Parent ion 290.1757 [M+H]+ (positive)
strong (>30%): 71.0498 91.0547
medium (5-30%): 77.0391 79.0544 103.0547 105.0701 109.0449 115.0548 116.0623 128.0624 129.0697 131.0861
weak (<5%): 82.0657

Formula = C17H23NO3
Diagnostic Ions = 91.0547 = benzyl/tropylium; 77.0391 = phenyl
Smiles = O=C(C1CCCO1)N1CCOC(CCc2ccccc2)C1
Name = 4-(oxolane-2-carbonyl)-2-(2-phenylethyl)morpholine
Instrument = Bruker timsTOF Pro 2
Collision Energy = 60 eV
Ccs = 162.9
